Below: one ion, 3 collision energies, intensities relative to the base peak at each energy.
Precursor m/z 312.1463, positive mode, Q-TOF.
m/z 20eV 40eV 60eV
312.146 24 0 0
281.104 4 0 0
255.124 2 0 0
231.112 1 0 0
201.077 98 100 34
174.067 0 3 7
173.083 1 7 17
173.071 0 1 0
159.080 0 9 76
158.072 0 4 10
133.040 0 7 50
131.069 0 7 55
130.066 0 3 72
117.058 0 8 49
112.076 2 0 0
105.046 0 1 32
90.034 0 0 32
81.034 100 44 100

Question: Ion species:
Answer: [M+H]+
Question: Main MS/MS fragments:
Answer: 201.077 C10H9N4O+, 173.083 C9H9N4+, 133.040 C7H5N2O+, 105.046 C6H5N2+, 90.034 C6H4N+, 81.034 C5H5O+
Question: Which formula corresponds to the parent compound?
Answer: C16H17N5O2
Question: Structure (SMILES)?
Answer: CN(Cc1ccco1)C(=O)NCc1ccnc(-n2cccn2)c1
